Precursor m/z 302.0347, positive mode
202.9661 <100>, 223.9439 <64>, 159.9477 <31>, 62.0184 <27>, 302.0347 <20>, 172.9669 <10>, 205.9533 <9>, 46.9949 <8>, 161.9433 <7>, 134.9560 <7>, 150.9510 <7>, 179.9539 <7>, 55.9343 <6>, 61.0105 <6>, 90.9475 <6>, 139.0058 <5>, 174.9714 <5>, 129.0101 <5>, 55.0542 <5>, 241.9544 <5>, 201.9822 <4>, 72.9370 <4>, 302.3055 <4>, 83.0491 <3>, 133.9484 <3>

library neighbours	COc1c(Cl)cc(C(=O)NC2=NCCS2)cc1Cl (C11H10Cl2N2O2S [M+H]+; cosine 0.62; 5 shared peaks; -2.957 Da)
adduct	[M+H]+
neutral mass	301.0272
candidate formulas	C7H10F2N3O6P (-0.3 ppm), C13H13Cl2NO3 (+0.6 ppm), C6H13Cl2N7OS (-1.7 ppm); 29 CHNOPSFCl formulas within 5 ppm
formula	C13H13Cl2NO3
precursor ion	C13H14Cl2NO3+
groups	amide; methoxy; benzene ring; morpholine; aryl chloride
smiles	C1OCC2CC1N2C(=O)c1cc(Cl)c(Cl)cc1OC
instrument	Orbitrap ID-X
collision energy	NCE 15/20/30/60 merged
